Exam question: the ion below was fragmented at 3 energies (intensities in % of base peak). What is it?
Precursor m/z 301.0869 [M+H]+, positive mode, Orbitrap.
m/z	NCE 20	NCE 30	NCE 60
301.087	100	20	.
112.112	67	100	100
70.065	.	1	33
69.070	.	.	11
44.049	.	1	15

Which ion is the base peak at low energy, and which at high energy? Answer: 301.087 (C14H19Cl2N2O+) and 112.112 (C7H14N+), respectively.
Which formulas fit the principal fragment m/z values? 112.112 C7H14N+; 70.065 C4H8N+; 69.070 C5H9+; 44.049 C2H6N+
Which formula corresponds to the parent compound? C14H18Cl2N2O
Resolved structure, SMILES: CC1CCN(CC(=O)Nc2cc(Cl)cc(Cl)c2)CC1
